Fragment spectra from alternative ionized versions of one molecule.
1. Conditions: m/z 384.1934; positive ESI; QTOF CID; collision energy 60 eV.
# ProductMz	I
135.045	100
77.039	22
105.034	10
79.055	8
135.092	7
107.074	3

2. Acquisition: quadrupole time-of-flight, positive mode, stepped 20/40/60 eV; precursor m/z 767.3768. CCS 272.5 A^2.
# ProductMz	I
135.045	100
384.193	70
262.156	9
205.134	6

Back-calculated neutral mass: 383.1861 from 384.1934 as [M+H]+, 383.1848 from 767.3768 as [2M+H]+.
Elemental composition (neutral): C21H25N3O4. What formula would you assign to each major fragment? from the [M+H]+ precursor, 135.092 C8H11N2+; 135.045 C8H7O2+; 105.034 C7H5O+; 79.055 C6H7+; 77.039 C6H5+. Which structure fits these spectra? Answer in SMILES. CCCC(=O)Nc1cccc(NCC(=O)NCc2ccc3c(c2)OCO3)c1C.
